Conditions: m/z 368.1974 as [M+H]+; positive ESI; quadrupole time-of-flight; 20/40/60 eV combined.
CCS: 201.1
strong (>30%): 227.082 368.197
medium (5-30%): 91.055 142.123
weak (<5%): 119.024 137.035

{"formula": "C21H25N3O3", "name": "N-[6-(4-methylphenoxy)pyridin-3-yl]-3-(oxolan-3-yl)pyrrolidine-1-carboxamide", "smiles": "Cc1ccc(Oc2ccc(NC(=O)N3CCC(C4CCOC4)C3)cn2)cc1"}
